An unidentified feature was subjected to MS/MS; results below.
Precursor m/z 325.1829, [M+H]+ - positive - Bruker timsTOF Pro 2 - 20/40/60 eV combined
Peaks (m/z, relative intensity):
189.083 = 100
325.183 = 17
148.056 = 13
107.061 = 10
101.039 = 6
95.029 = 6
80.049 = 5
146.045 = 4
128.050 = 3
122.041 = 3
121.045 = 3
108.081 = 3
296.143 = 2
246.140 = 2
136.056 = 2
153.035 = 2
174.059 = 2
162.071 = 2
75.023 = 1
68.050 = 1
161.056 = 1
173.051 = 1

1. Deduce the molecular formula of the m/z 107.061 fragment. C6H7N2+
2. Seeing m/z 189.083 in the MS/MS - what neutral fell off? C8H12N2
3. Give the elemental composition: C19H21FN4
4. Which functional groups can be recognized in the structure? secondary amine, benzene ring, pyridine, pyrazole, aryl fluoride
5. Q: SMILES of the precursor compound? CCC(NCc1cn(-c2cccc(F)c2)nc1C)c1ccncc1
